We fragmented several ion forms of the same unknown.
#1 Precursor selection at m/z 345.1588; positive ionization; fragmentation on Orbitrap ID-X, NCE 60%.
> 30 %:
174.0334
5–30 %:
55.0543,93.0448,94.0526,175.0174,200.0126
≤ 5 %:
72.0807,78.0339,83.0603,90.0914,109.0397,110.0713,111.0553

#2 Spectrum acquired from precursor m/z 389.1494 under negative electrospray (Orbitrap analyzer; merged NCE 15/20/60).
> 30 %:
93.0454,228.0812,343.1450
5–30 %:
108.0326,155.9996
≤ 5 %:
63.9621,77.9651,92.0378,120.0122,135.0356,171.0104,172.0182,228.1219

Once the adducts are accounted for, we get 344.1515 from 345.1588 as [M+H]+; 344.1512 from 389.1494 as [M+HCOO]-.
- Formula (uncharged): C14H24N4O4S
- Formula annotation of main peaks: from the [M+HCOO]- precursor, 343.1450 C14H23N4O4S-, 228.0812 C9H14N3O2S-, 172.0182 C5H6N3O2S-, 155.9996 C5H4N2O2S-, 93.0454 C5H5N2-
- Output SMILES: CCC(CO)NC(=O)Nc1ccc(S(=O)(=O)NC(C)(C)C)cn1
